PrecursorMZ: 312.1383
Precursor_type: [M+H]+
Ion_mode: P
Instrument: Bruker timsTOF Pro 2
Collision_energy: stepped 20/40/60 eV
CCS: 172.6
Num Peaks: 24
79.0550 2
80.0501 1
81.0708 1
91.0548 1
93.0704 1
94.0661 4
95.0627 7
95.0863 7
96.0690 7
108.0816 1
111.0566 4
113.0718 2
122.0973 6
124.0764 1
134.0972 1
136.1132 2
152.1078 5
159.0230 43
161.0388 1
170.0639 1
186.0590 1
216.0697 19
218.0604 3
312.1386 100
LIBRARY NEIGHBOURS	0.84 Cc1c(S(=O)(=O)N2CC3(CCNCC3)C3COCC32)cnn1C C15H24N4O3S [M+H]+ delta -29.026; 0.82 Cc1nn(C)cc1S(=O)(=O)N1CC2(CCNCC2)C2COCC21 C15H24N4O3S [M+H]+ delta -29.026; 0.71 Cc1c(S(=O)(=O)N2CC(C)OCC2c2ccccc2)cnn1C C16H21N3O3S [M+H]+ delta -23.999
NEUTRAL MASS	311.1304
CANDIDATE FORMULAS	C14H21N3O3S (+2.1 ppm), C17H17F4N (+4.2 ppm), C14H18FN3O4 (+9.3 ppm); 34 CHNOPSFCl formulas within 10 ppm
FORMULA	C14H21N3O3S
SMILES	Cn1ncc(S(=O)(=O)N2CC3(CCC3)C3COCC32)c1C
